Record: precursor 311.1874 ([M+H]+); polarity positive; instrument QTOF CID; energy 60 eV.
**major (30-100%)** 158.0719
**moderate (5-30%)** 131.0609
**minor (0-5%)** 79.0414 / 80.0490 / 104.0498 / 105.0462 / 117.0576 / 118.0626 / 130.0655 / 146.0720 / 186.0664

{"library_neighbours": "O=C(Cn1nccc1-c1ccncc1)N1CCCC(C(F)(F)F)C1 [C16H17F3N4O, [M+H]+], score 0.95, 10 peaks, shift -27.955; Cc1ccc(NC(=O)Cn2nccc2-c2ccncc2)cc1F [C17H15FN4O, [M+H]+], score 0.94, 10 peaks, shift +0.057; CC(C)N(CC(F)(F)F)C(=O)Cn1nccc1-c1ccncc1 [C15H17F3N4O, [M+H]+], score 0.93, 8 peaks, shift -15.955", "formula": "C18H22N4O", "fragments": "158.0719 C9H8N3+", "smiles": "CC(C1CC1)N(C(=O)Cn1nccc1-c1ccncc1)C1CC1", "name": "N-cyclopropyl-N-(1-cyclopropylethyl)-2-[5-(pyridin-4-yl)-1H-pyrazol-1-yl]acetamide"}
